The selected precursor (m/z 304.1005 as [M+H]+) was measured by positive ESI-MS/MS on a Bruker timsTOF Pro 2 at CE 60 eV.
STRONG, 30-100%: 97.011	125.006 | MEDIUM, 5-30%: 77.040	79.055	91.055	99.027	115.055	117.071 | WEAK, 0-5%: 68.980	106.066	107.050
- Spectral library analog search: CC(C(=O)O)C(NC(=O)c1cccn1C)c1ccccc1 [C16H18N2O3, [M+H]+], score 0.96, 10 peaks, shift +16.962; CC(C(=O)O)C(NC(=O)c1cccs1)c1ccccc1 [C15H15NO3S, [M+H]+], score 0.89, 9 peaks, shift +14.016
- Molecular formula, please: C16H17NO3S
- What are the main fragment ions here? 125.006 C6H5OS+, 117.071 C9H9+, 115.055 C9H7+, 99.027 C5H7S+, 97.011 C5H5S+, 91.055 C7H7+, 79.055 C6H7+, 77.040 C6H5+
- Proposed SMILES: Cc1cscc1C(=O)NC(c1ccccc1)C(C)C(=O)O
